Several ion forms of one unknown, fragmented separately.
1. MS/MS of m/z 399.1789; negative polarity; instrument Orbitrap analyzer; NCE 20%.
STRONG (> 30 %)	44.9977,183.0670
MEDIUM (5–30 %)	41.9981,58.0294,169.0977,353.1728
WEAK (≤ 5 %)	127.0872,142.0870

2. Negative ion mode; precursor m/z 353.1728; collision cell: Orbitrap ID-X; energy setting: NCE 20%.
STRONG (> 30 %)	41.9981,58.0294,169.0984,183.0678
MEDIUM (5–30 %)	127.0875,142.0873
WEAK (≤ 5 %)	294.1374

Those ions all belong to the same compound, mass 354.1807 from 399.1789 as [M+HCOO]-, 354.1801 from 353.1728 as [M-H]-.
formula	C18H22N6O2
fragments	from the [M-H]- precursor, 294.1374 C16H16N5O-, 58.0294 C2H4NO-, 41.9981 CNO-
smiles	CC(=O)NC(CC(C)C)c1nc(Cc2nncn2-c2ccccc2)no1
name	N-[(1S)-3-methyl-1-{3-[(4-phenyl-4H-1,2,4-triazol-3-yl)methyl]-1,2,4-oxadiazol-5-yl}butyl]acetamide
